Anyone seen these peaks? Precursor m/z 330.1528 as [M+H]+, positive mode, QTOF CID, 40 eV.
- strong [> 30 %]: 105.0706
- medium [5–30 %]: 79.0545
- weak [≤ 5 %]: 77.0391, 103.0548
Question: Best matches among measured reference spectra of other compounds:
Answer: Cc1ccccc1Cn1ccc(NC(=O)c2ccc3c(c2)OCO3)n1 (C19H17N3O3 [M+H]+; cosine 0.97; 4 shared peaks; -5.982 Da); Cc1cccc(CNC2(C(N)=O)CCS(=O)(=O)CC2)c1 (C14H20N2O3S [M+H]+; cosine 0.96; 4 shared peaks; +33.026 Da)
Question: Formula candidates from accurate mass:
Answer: C16H24FNO3S (-1.7 ppm), C19H23NO2S (+1.7 ppm), C16H22ClF2N3 (-4.6 ppm), C11H20ClN9O (-7.3 ppm), C16H27NO2S2 (-8.5 ppm); 45 CHNOPSFCl formulas within 10 ppm
Question: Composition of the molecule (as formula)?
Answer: C19H23NO2S
Question: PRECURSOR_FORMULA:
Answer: C19H24NO2S+
Question: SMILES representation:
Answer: Cc1ccc(CS(=O)CC(=O)NCCc2ccccc2C)cc1
Question: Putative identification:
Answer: N-[2-(2-methylphenyl)ethyl]-2-[(4-methylphenyl)methanesulfinyl]acetamide
